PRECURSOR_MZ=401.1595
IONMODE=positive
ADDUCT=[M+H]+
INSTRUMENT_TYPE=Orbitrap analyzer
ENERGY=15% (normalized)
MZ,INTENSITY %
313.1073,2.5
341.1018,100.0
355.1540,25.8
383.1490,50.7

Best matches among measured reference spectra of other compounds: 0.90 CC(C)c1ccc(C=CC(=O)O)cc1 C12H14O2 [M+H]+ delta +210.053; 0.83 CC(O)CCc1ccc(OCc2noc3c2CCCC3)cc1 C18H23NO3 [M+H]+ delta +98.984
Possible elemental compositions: C22H24O7 (+0.1 ppm), C23H20N4O3 (-3.3 ppm), C17H25ClF4N2O2 (-4.6 ppm); 67 CHNOPSFCl formulas within 5 ppm
What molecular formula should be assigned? C22H24O7
Mass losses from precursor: H2O (water) to 383.1490
NP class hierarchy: Shikimates and Phenylpropanoids / Lignans / Dibenzocyclooctadienes lignans
Report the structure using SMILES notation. COC1=C(OC)C(=O)C23C(=C1)CC(C)C2(C)C(O)c1cc2c(c(OC)c13)OCO2
Record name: Heteroclitin G
